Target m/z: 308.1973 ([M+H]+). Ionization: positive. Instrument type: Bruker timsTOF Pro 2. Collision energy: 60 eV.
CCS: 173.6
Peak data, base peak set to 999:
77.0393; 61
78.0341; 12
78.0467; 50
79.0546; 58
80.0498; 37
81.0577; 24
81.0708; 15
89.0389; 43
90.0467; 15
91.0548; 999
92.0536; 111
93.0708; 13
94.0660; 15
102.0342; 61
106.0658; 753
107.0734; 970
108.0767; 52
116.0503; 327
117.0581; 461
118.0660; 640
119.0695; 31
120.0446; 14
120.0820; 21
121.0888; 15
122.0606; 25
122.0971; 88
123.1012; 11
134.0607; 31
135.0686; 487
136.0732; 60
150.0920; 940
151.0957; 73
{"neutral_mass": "307.1896", "formula": "C16H25N3O3", "rdbe": "6", "smiles": "COCCN1CCN(Cc2c(C)cc(OC)nc2C)CC1=O"}
